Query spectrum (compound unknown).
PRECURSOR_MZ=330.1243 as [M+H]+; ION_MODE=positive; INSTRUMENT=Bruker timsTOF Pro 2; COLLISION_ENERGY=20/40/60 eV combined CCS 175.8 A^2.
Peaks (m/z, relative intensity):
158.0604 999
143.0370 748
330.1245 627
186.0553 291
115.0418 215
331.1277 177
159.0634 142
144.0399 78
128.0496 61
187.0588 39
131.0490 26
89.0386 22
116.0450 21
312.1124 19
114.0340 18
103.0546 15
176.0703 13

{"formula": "C20H15N3O2", "smiles": "COc1nc(C(=O)Nc2ccc3ccccc3n2)cc2ccccc12"}
